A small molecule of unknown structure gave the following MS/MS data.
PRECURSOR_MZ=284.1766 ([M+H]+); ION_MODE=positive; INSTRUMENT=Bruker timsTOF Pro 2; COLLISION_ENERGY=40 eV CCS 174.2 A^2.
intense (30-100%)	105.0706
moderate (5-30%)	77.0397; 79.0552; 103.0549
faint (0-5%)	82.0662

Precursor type [M+H]+; M(neutral) = 284.1766 - 1.0073 = 283.1693 Da.
14 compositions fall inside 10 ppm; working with C17H21N3O (+3.0 ppm; RDBE 9).
Fragment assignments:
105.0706 C8H9+, loss of C9H13N3O
103.0549 C8H7+, loss of C9H15N3O
79.0552 C6H7+, loss of C11H15N3O
77.0397 C6H5+, loss of C11H17N3O; phenyl
Bond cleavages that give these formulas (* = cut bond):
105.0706 *Cc1cccc(C)c1
103.0549 *Cc1cccc(C)c1
79.0552 *c1cccc(*)c1
77.0397 *c1cccc(*)c1
Taken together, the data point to 2-({1-[(3-methylphenyl)methyl]piperidin-4-yl}oxy)pyrazine (C17H21N3O; Cc1cccc(CN2CCC(Oc3cnccn3)CC2)c1).
